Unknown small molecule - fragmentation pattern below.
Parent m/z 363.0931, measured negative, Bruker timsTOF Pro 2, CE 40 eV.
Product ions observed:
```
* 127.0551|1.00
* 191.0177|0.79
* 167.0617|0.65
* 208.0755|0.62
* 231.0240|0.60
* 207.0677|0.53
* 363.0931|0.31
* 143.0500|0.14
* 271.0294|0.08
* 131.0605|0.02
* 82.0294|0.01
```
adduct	[M-H]-
formula	C19H16N4O2S
smiles	O=S(=O)(Nc1nncn1Cc1ccccc1)c1cccc2ccccc12
